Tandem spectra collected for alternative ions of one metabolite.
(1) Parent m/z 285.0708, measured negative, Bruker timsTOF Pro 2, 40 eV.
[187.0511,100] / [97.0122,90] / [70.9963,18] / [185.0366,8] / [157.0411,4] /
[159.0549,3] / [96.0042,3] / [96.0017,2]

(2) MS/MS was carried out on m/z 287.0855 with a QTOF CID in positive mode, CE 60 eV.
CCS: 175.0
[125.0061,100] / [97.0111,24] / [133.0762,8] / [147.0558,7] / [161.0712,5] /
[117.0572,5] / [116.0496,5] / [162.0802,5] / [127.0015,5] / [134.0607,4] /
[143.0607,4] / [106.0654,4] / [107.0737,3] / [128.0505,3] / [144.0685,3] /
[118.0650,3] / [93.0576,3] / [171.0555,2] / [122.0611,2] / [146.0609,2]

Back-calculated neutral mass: 286.0781 from 285.0708 as [M-H]-; 286.0782 from 287.0855 as [M+H]+.
1. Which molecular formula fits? C15H14N2O2S
2. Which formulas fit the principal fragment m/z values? from the [M+H]+ precursor, 161.0712 C9H9N2O+, 147.0558 C8H7N2O+, 133.0762 C8H9N2+, 125.0061 C6H5OS+, 97.0111 C5H5S+
3. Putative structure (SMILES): c1c(NC(=O)c2sccc2C)ccc2c1CCC(=O)N2
